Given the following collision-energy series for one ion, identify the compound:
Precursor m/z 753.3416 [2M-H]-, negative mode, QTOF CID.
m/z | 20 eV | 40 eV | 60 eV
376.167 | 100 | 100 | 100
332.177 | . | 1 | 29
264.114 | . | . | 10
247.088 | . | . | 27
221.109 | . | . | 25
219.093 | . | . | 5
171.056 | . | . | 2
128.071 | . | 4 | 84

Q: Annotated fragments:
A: 376.167 C22H22N3O3-, 332.177 C21H22N3O-, 247.088 C16H11N2O-, 221.109 C15H13N2-, 128.071 C6H10NO2-
Q: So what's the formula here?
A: C22H23N3O3
Q: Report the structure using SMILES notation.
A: CC1(C(=O)O)CCN(C(=O)CCc2nc3ccccc3n2-c2ccccc2)C1
